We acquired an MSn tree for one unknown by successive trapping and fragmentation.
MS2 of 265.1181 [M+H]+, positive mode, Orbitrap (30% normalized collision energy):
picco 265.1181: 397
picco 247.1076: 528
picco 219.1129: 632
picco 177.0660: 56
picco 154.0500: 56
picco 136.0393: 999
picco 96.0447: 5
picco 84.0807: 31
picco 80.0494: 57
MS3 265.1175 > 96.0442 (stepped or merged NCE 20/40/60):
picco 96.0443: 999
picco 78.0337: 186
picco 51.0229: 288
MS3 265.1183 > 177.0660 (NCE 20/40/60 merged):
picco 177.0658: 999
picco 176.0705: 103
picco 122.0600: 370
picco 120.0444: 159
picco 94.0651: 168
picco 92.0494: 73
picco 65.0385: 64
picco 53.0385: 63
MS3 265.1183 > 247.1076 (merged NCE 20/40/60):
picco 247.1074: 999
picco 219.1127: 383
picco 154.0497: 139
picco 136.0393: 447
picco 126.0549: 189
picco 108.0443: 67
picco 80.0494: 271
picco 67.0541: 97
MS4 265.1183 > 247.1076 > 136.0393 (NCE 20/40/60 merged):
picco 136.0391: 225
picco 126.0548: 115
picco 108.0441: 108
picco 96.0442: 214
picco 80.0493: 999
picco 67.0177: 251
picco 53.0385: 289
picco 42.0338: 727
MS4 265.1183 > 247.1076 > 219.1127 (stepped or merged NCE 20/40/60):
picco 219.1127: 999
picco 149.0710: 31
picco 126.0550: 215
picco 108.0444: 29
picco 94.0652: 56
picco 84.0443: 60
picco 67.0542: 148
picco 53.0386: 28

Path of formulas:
C13H17N2O4+ -(C8H11NO3)-> C5H6NO+
C13H17N2O4+ -(C4H8O2)-> C9H9N2O2+
C13H17N2O4+ -(H2O)-> C13H15N2O3+ -(C6H9NO)-> C7H6NO2+
C13H17N2O4+ -(H2O)-> C13H15N2O3+ -(CO)-> C12H15N2O2+
What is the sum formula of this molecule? C13H16N2O4. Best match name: 1-(1-methyl-2-oxo-1,2-dihydropyridine-4-carbonyl)piperidine-3-carboxylic acid. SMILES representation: Cn1ccc(C(=O)N2CCCC(C(=O)O)C2)cc1=O.
